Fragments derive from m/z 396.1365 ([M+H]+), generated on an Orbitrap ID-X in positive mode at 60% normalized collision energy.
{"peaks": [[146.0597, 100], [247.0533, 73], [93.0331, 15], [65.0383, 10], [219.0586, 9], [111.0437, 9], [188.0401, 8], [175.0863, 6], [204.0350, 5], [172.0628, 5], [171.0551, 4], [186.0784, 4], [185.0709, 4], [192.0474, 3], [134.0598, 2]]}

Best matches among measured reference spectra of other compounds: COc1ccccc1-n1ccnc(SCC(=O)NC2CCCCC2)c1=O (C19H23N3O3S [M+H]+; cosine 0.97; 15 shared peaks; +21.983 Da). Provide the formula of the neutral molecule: C21H21N3O3S. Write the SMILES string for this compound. COc1ccccc1-n1ccnc(SCC(=O)Nc2cc(C)ccc2C)c1=O.
